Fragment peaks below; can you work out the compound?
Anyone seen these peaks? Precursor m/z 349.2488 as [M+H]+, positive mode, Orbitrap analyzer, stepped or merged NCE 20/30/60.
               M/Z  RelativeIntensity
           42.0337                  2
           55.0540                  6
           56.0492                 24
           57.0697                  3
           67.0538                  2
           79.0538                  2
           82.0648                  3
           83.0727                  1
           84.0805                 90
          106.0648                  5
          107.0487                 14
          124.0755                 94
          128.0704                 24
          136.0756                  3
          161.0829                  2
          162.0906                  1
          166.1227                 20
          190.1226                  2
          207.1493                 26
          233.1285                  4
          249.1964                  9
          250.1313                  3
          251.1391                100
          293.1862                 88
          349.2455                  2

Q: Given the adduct [M+H]+, what is the neutral mass? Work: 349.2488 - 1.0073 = 348.2415 Da.
At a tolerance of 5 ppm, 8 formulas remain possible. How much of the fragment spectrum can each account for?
C20H32N2O3 +0.7 ppm, 95%
C18H34F2N2S +1.3 ppm, 61%
C13H32N8OS -1.3 ppm, 83%
C17H33FN2O4 -2.6 ppm, 29%
C14H33N6O2P +3.6 ppm, 53%
C13H32N8OS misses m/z 128.0704; C20H32N2O3 gets it as C6H10NO2+.
The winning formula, C20H32N2O3, shows a +0.7 ppm deviation and RDBE 6.
Subformula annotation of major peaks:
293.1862 C16H25N2O3+, loss of butene (C4H8)
251.1391 C13H19N2O3+, loss of C7H14
207.1493 C12H19N2O+, loss of C8H14O2
166.1227 C10H16NO+, loss of C10H17NO2
128.0704 C6H10NO2+, loss of C14H23NO
124.0755 C7H10NO+, loss of C13H23NO2
107.0487 C7H7O+, loss of C13H26N2O2
84.0805 C5H10N+, loss of C15H23NO3; tetrahydropyridinium (piperidine type)
56.0492 C3H6N+, loss of C17H27NO3
Annotated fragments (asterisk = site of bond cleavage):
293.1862 *OC(=O)N1CCC(c2cc(OC(C)C)c(N)cc2C)CC1
251.1391 *OC(=O)N1CCC(c2cc(O*)c(N)cc2C)CC1
207.1493 *Oc1cc(C2CCN(*)CC2)c(C)cc1N
166.1227 *c1cc(OC(C)C)c(N)cc1C
This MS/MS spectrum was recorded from Cc1cc(N)c(OC(C)C)cc1C1CCN(C(=O)OC(C)(C)C)CC1, which has the formula C20H32N2O3.
